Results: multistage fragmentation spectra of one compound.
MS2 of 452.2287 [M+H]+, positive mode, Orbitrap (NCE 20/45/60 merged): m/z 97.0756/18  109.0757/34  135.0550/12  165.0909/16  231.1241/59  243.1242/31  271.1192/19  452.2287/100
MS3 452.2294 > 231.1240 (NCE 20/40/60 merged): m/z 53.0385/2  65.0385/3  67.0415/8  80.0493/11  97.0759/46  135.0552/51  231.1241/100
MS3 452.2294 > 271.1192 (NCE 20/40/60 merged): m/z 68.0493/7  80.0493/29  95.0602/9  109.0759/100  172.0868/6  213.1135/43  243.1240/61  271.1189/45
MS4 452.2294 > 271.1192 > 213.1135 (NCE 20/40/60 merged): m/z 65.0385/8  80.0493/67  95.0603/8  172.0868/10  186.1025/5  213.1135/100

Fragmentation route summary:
C24H30N5O4+ -(C12H15NO3)-> C12H15N4O+
C24H30N5O4+ -(C10H15NO2)-> C14H15N4O2+ -(C2H2O2)-> C12H13N4+
FORMULA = C24H29N5O4
SMILES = COc1ccc(CCNC(=O)Cn2c(-n3nc(C)cc3C)nc3c(c2=O)CCC3)cc1OC
